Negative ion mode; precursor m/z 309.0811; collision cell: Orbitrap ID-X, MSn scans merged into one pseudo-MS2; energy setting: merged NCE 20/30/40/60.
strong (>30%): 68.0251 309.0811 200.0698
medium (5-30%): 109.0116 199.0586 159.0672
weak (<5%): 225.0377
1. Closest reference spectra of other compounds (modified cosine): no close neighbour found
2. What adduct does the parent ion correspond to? [M-H]-
3. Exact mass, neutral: 310.0888
4. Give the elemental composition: C16H14N4OS
5. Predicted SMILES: O=C(Nn1cnnc1)C(Sc1ccccc1)c1ccccc1
